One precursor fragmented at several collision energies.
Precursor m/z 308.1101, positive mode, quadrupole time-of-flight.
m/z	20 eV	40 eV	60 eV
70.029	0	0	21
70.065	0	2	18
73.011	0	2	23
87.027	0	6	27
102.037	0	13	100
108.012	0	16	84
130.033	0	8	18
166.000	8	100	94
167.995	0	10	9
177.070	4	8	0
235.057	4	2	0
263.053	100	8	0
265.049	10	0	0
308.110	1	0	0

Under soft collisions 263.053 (C9H15N2O3S2+) leads; under hard collisions 102.037 (C4H8NS+) leads.
Adduct	[M+H]+
Formula	C11H21N3O3S2
Smiles	CN(C)S(=O)(=O)N1CCCC1C(=O)N1CCSCC1
